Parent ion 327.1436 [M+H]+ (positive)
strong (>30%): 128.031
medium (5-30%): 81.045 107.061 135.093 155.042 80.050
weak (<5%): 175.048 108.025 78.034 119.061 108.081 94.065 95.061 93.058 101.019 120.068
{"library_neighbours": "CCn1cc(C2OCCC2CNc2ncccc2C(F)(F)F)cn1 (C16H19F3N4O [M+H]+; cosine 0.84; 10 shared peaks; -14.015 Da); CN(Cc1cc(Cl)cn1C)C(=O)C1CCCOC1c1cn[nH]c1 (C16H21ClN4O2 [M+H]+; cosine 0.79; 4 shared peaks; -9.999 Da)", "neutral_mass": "326.1354", "formula": "C15H17F3N4O", "rdbe": "8", "smiles": "FC(F)(F)c1cccnc1NCC1CCCOC1c1ccn[nH]1", "instrument": "Bruker timsTOF Pro 2", "collision_energy": "60 eV", "ccs": "166.3"}
